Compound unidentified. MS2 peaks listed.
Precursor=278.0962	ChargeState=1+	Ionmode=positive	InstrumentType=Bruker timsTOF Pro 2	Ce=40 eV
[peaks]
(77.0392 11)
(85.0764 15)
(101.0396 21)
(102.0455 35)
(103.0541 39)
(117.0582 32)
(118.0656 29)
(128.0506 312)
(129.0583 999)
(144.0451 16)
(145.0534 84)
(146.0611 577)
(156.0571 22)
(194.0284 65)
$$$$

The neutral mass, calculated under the [M+H]+ assumption, is 278.0962 - 1.0073 = 277.0889 Da.
30 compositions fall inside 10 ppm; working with C13H15N3O2S (+1.5 ppm; RDBE 8).
The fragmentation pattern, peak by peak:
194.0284 C9H8NO2S+, loss of C4H8N2
129.0583 C9H7N+, loss of C4H9N2O2S
128.0506 C9H6N+, loss of C4H10N2O2S
Fragment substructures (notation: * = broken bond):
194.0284 *S(=O)(=O)c1cccc2cnccc12
129.0583 *c1cccc2cnccc12
128.0506 *c1cccc2cnccc12
Formula C13H15N3O2S - structure NC1CCN(S(=O)(=O)c2cccc3cnccc23)C1.
